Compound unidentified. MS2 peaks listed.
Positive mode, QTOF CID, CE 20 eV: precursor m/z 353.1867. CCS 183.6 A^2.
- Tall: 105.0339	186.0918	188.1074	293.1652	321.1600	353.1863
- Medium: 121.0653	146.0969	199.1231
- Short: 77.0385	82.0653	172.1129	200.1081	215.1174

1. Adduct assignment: [M+H]+
2. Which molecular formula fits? C21H24N2O3
3. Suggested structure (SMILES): COC(C(=O)NC1CCN(C(=O)c2ccccc2)CC1)c1ccccc1
